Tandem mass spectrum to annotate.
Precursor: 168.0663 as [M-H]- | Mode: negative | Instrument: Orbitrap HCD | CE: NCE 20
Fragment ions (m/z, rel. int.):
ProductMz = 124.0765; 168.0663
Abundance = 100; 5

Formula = C8H11NO3
Smiles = CC(C)(C)c1ncc(C(=O)O)o1
